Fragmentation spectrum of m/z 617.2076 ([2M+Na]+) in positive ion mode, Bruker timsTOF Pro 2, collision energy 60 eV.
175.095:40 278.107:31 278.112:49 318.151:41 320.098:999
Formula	C14H14F3N3O
